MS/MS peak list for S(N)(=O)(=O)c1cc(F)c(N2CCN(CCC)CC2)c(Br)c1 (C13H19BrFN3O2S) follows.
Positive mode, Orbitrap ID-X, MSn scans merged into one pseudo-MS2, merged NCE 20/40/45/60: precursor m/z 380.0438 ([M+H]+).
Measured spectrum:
strong (>30%): 86.0961 [C5H12N+] 136.0555 294.9547 [C8H9BrFN2O2S+] 380.0434 [C13H20BrFN3O2S+]
medium (5-30%): 44.0494 [C2H6N+] 70.0649 [C4H8N+] 98.0962 [C6H12N+] 109.0447 [C7H6F+] 135.0477 214.9740
weak (<5%): 107.0291 213.9661 [C8H6BrFN+]
